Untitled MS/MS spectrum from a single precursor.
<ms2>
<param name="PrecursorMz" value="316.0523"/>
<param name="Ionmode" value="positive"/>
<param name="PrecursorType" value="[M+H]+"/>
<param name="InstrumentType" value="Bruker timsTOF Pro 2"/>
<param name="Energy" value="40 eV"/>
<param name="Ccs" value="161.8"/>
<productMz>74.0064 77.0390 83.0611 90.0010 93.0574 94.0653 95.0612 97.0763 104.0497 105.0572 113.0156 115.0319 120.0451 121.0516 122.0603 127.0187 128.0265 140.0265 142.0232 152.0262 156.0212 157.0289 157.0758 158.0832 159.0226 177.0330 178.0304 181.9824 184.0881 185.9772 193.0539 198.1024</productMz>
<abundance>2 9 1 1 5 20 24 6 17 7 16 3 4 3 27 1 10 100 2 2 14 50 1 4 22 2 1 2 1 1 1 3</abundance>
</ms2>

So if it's [M+H]+, the molecule itself is 316.0523 - 1.0073 = 315.0450 Da.
With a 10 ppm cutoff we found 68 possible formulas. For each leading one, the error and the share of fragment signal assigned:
C12H12Cl2FN5 -1.1 ppm, 99%
C12H14ClN3O3S +1.9 ppm, 100%
C11H14N3O4PS +2.4 ppm, 99%
C10H13N5O3S2 -3.0 ppm, 99%
C10H10FN5O4S +4.0 ppm, 99%
The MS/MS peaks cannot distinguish C12H14ClN3O3S from C12H12Cl2FN5. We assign C12H14ClN3O3S (+1.9 ppm error, RDBE 7).
Fragments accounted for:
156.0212 C7H7ClNO+, loss of C5H8N2O2S
140.0265 C7H7ClN+, loss of C5H8N2O3S
128.0265 C6H7ClN+, loss of C6H8N2O3S
122.0603 C7H8NO+, loss of C5H7ClN2O2S
113.0156 C6H6Cl+, loss of C6H9N3O3S
104.0497 C7H6N+, loss of C5H9ClN2O3S
95.0612 C5H7N2+, loss of C7H8ClNO3S
94.0653 C6H8N+, loss of C6H7ClN2O3S
77.0390 C6H5+, loss of C6H10ClN3O3S; phenyl
Interpreted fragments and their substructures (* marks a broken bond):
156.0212 *Nc1cccc(CO)c1Cl
140.0265 *Cc1cccc(N*)c1Cl
128.0265 *Nc1cccc(*)c1Cl
122.0603 *Nc1cccc(CO)c1*
Best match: N-[2-chloro-3-(hydroxymethyl)phenyl]-1,2-dimethyl-1H-imidazole-4-sulfonamide (C12H14ClN3O3S), SMILES c1ccc(NS(=O)(=O)c2cn(C)c(C)n2)c(Cl)c1CO
